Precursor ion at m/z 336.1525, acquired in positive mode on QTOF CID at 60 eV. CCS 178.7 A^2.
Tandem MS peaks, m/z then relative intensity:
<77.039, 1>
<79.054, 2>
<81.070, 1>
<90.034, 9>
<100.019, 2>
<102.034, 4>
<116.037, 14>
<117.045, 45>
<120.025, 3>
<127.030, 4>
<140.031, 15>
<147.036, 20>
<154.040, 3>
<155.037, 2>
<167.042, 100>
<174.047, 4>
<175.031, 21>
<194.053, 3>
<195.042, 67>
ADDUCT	[M+H]+
FORMULA	C17H19F2N3O2
SMILES	O=C(c1ccc2[nH]c(C(F)F)nc2c1)N1CCOCC1C1CCC1
NAME	5-(3-cyclobutylmorpholine-4-carbonyl)-2-(difluoromethyl)-1H-1,3-benzodiazole
